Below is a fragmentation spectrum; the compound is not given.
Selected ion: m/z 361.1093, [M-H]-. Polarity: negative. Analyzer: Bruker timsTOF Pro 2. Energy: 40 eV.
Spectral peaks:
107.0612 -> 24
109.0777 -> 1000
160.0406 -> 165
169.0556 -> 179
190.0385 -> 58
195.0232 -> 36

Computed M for [M-H]-: 361.1093 + 1.0073 = 362.1166
Considering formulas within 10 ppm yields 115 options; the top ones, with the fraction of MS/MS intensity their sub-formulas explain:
C15H24ClN2O4P +1.0 ppm, 100%
C15H18N6O3S +1.3 ppm, 100%
C10H13F3N10O2 -2.6 ppm, 100%
Coverage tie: C15H18N6O3S and C10H13F3N10O2. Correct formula C15H18N6O3S, mass error +1.3 ppm, RDBE 10.
Assigned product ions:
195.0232 C8H7N2O2S-, loss of C7H10N4O
169.0556 C6H9N4S-, loss of C9H8N2O3
160.0406 C9H6NO2-, loss of C6H11N5OS
109.0777 C6H9N2-, loss of C9H8N4O3S
Substructure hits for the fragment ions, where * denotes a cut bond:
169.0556 *Sc1nnnn1C1CCCC1
What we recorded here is 2-[(1-cyclopentyl-1H-1,2,3,4-tetrazol-5-yl)sulfanyl]-N-(4-methyl-3-nitrophenyl)acetamide, with formula C15H18N6O3S and SMILES Cc1ccc(NC(=O)CSc2nnnn2C2CCCC2)cc1[N+](=O)[O-].
